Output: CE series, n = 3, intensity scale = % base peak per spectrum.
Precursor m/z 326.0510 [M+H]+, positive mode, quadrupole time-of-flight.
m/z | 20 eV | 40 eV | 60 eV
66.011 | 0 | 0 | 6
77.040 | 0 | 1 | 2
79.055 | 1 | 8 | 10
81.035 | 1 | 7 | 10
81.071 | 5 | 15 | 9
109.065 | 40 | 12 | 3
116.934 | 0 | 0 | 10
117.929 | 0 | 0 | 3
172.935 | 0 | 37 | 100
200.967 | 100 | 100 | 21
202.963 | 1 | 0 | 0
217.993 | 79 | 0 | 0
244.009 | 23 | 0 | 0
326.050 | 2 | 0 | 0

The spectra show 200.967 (C6H6BrN2O+) as the strongest signal at low energy, with 172.935 (C4H2BrN2O+) taking its place at high energy.
Exercise: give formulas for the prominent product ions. 244.009 C8H11BrN3O+; 217.993 C6H9BrN3O+; 200.967 C6H6BrN2O+; 172.935 C4H2BrN2O+; 109.065 C7H9O+; 81.071 C6H9+; 79.055 C6H7+. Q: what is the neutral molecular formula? C13H16BrN3O2. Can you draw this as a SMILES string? CCn1cc(Br)c(C(=O)NC(C)Cc2ccco2)n1.
